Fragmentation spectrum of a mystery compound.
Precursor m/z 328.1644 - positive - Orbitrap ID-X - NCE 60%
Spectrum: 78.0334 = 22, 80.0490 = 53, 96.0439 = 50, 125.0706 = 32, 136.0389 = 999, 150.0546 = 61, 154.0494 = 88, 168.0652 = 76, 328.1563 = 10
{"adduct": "[M+H]+", "formula": "C18H21N3O3", "smiles": "COc1ncccc1C(=O)N1CCCC(COc2ccncc2)C1"}
